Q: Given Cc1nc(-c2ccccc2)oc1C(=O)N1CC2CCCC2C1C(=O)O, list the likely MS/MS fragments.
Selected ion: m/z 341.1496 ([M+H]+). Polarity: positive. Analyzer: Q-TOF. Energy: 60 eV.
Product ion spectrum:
strong (>30%): 77.039 [C6H5+] 104.050 [C7H6N+] 105.034 [C7H5O+] 110.097 [C7H12N+] 130.066 [C9H8N+]
medium (5-30%): 79.055 [C6H7+] 81.070 [C6H9+] 91.055 [C7H7+] 93.070 [C7H9+] 158.060 [C10H8NO+] 160.076 [C10H10NO+] 204.066
CCS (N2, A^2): 182.2
